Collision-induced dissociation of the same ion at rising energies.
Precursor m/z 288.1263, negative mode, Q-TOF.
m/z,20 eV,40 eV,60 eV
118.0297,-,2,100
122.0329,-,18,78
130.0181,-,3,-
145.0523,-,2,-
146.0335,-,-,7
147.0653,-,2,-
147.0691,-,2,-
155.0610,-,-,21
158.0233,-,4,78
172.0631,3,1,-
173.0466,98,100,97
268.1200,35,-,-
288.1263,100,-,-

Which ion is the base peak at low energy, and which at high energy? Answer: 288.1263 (C14H15FN5O-) and 118.0297 (C7H4NO-), respectively.
Q: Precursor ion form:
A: [M-H]-
Q: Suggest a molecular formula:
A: C14H16FN5O
Q: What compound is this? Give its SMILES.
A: C1N(C(=O)Nc2ccc3nc(C)nn3c2)CC1(F)C1CC1
Q: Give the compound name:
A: 3-cyclopropyl-3-fluoro-N-{2-methyl-[1,2,4]triazolo[1,5-a]pyridin-6-yl}azetidine-1-carboxamide
